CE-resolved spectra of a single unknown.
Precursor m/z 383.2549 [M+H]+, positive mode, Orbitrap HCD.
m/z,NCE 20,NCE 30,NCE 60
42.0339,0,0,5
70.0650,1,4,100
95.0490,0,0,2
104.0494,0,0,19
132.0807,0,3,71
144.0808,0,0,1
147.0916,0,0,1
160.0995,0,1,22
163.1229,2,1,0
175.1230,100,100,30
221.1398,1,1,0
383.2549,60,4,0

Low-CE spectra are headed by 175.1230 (C11H15N2+); high-CE spectra are headed by 70.0650 (C4H8N+).
1. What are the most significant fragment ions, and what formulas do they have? 175.1230 C11H15N2+; 160.0995 C10H12N2+; 132.0807 C9H10N+; 104.0494 C7H6N+; 70.0650 C4H8N+
2. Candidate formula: C21H30N6O
3. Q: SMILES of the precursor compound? Cn1nccc1C1CN(C(=O)CCN2CCN(c3ccccc3)CC2)CC1N
